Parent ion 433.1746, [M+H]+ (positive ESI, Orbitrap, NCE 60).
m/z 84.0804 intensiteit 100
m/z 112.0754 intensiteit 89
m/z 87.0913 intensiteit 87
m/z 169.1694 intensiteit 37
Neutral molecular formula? C20H24F4N2O4
Assigned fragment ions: 112.0754 C6H10NO+; 84.0804 C5H10N+
Structure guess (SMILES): CC(C)(C)OC(=O)N1CCC(C(=O)NCC(=O)c2ccc(F)c(C(F)(F)F)c2)CC1
